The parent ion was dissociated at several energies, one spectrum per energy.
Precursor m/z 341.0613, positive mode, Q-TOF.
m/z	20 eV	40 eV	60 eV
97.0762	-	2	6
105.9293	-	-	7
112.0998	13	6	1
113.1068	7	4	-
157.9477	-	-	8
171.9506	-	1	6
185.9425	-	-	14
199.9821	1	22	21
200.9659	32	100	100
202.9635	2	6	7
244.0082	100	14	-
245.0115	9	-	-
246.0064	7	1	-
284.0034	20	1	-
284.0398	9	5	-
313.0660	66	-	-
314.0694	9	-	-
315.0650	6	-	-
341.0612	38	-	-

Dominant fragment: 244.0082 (C8H11BrN3O+) at low energy, 200.9659 (C6H6BrN2O+) at high energy.
Q: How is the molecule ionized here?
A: [M+H]+
Q: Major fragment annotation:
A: 313.0660 C12H18BrN4O+; 284.0034 C10H11BrN3O2+; 244.0082 C8H11BrN3O+; 200.9659 C6H6BrN2O+; 199.9821 C6H7BrN3+; 185.9425 C5H3BrN2O+; 112.0998 C6H12N2+
Q: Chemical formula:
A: C13H17BrN4O2
Q: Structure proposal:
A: CCc1n[nH]c(C(=O)N2CCN(C3CC3)C(=O)C2)c1Br
Q: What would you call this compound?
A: 4-(4-bromo-3-ethyl-1H-pyrazole-5-carbonyl)-1-cyclopropylpiperazin-2-one
